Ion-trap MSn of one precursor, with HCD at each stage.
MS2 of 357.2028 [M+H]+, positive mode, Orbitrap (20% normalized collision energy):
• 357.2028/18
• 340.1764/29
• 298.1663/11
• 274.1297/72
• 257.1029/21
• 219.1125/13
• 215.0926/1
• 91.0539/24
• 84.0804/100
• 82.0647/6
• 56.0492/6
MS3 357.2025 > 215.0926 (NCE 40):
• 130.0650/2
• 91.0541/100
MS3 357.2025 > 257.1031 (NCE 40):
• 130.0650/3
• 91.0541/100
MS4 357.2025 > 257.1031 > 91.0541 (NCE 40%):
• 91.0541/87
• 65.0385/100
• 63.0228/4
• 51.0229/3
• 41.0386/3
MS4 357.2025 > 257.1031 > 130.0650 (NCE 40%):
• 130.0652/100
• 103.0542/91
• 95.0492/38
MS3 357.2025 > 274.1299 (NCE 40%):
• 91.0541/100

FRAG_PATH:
C18H25N6O2+ -(C7H14N2O)-> C11H11N4O+
C18H25N6O2+ -(C5H12N2)-> C13H13N4O2+ -(C6H6N4O2)-> C7H7+
C18H25N6O2+ -(C5H12N2)-> C13H13N4O2+ -(C4H5N3O2)-> C9H8N+
C18H25N6O2+ -(C5H9N)-> C13H16N5O2+
Which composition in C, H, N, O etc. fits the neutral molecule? C18H24N6O2. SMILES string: NC(=O)CCN(Cc1ccccc1)C(=O)c1cn(C2CCNCC2)nn1. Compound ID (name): 3-{N-benzyl-1-[1-(piperidin-4-yl)-1H-1,2,3-triazol-4-yl]formamido}propanamide.
